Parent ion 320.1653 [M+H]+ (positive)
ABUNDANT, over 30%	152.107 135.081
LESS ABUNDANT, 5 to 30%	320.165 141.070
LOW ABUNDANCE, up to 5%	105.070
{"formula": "C21H21NO2", "fragments": "152.107 C9H14NO+, 141.070 C11H9+, 135.081 C9H11O+", "smiles": "COc1ccc(CCNC(=O)Cc2ccc3ccccc3c2)cc1", "instrument": "Bruker timsTOF Pro 2", "collision_energy": "20 eV", "ccs": "176.9"}
